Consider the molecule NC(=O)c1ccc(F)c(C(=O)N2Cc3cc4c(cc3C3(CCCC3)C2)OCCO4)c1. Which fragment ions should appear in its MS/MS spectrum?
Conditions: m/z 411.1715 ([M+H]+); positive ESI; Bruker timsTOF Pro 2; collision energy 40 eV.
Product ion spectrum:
<peaks>
149.060 (100.0)
166.030 (14.0)
188.076 (4.6)
229.123 (4.0)
187.076 (3.3)
</peaks>
